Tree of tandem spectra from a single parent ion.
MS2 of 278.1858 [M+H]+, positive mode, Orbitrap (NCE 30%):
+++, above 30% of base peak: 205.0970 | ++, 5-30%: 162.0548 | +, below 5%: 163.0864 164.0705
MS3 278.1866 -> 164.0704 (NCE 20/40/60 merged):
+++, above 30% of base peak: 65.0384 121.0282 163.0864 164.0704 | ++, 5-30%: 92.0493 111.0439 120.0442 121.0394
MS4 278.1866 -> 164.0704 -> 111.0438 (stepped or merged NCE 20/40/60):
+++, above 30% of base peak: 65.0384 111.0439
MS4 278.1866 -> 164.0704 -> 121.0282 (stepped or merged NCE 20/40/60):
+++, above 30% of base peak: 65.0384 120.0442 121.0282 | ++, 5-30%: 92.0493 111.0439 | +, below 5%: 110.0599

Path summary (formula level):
C15H24N3O2+ -(C6H14N2)-> C9H10NO2+ -(C3H3N)-> C6H7O2+
C15H24N3O2+ -(C6H14N2)-> C9H10NO2+ -(C2H5N)-> C7H5O2+
Elemental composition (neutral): C15H23N3O2. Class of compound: Benzenoids > Benzene and substituted derivatives > Benzoic acids and derivatives. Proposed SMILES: CCN(CC)CCNC(=O)c1ccc(NC(C)=O)cc1. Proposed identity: N-Acetylprocainamide.
